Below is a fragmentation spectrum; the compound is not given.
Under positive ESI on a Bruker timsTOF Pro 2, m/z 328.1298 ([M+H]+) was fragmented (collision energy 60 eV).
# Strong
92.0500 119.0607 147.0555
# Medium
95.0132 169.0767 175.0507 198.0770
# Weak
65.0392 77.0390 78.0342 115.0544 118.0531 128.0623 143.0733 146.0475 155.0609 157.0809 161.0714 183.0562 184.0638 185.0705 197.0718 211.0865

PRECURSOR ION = C17H18N3O4+
FRAGMENTS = 147.0555 C8H7N2O+; 119.0607 C7H7N2+; 92.0500 C6H6N+
FORMULA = C17H17N3O4
GROUPS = amide; benzene ring; morpholine; furan; imidazole
SMILES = Cn1c(=O)[nH]c2ccc(C(=O)N3CCOC(c4ccco4)C3)cc21
